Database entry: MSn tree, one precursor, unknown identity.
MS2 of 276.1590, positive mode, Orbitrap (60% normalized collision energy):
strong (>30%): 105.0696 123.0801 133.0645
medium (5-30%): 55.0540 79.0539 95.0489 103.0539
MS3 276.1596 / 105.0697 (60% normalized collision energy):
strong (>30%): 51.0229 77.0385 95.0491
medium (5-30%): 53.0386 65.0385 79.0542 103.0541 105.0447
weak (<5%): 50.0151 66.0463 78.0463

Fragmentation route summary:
C16H22NO3+, minus C8H13NO3 gives C8H9+
What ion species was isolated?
[M+H]+
Best-fit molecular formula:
C16H21NO3
Can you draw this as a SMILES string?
Cc1ccc(C(=O)N(CCC(=O)O)CC2CC2)cc1C
